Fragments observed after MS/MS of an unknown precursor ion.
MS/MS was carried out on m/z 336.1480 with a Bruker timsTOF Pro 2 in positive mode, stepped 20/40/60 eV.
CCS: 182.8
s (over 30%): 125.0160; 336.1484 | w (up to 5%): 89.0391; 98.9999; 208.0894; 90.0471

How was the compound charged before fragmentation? [M+H]+. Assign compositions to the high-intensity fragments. 125.0160 C7H6Cl+; 89.0391 C7H5+. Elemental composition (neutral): C17H22ClN3O2. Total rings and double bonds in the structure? 8. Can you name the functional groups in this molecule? amide; lactam; tertiary amine; benzene ring; piperidine; aryl chloride. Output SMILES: O=C1CCC(C(=O)NC2CCN(Cc3ccc(Cl)cc3)CC2)N1.
